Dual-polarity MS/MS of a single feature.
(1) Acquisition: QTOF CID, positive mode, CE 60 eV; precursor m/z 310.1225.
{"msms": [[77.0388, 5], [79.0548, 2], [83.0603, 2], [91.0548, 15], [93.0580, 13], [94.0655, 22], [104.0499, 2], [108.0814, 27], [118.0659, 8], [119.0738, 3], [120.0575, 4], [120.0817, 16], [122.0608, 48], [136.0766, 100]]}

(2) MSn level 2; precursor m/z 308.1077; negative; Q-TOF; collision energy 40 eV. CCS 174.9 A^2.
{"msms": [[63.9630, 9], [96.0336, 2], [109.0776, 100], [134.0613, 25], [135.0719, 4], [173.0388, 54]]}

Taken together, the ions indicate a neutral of 309.1152 from 310.1225 as [M+H]+; 309.1150 from 308.1077 as [M-H]-.
Formula: C14H19N3O3S
Fragments: from the [M-H]- precursor, 173.0388 C6H9N2O2S-; 134.0613 C8H8NO-; 109.0776 C6H9N2-; 63.9630 O2S-
Smiles: CCn1cc(S(=O)(=O)Nc2ccc(C)c(O)c2C)nc1C
